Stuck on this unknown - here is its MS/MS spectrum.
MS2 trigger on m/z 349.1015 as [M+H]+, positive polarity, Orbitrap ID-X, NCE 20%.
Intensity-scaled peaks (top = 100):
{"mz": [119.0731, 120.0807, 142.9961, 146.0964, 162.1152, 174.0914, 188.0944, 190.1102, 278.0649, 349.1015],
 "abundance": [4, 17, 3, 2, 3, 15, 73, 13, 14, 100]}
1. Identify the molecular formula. C17H17FN2O3S
2. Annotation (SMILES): Cc1ccc(N2CCC(NS(=O)(=O)c3cccc(F)c3)C2=O)cc1
3. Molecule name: 3-FLUORO-N-[1-(4-METHYLPHENYL)-2-OXOPYRROLIDIN-3-YL]BENZENE-1-SULFONAMIDE
